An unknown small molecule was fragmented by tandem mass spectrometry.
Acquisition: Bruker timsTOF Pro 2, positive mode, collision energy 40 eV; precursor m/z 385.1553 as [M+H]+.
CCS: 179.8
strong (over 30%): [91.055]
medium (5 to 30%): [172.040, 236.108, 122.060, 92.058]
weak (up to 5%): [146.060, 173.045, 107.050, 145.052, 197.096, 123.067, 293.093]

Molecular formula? C24H20N2O3. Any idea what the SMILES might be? O=C(NCc1ccc(OCc2ccccc2)cc1)c1c[nH]c(=O)c2ccccc12.
